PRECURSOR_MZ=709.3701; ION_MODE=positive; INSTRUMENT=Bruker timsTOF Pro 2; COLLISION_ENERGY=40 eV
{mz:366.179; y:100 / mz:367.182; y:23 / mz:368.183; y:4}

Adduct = [2M+Na]+
Formula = C19H25N3O3
